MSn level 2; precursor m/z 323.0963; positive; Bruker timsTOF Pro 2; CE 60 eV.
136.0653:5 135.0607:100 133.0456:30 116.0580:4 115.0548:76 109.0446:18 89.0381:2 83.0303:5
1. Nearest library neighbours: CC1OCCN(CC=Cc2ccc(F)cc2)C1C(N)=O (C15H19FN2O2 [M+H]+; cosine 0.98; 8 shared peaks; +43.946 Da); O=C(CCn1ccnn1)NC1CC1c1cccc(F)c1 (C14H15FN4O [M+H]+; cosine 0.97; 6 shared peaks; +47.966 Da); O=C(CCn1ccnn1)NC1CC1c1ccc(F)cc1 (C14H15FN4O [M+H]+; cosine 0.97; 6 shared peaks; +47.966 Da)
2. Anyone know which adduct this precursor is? [M+H]+
3. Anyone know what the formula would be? C16H16ClFN2O2
4. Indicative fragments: 109.0446 = fluorobenzyl
5. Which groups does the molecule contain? amide; benzene ring; aryl fluoride; aryl chloride
6. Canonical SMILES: Cc1noc(Cl)c1CCC(=O)NC1CCc2cc(F)ccc21
